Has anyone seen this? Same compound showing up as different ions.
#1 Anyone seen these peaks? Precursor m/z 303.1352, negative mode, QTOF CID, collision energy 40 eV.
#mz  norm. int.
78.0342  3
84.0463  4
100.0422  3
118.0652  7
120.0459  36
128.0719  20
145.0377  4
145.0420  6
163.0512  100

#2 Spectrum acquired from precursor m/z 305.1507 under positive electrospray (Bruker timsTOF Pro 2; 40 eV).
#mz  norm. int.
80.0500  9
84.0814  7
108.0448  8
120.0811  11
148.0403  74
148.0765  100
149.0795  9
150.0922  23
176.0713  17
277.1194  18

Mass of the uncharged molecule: 304.1425 from 303.1352 as [M-H]-; 304.1434 from 305.1507 as [M+H]+.
Question: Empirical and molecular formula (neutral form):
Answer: C16H20N2O4
Question: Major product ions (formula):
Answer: from the [M-H]- precursor, 163.0512 C8H7N2O2-; 145.0420 C8H5N2O-; 128.0719 C6H10NO2-; 120.0459 C7H6NO-; 118.0652 C8H8N-
Question: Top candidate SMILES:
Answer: c1cc(C2OCCC2C(=O)NCC2(C(=O)O)CCC2)ccn1
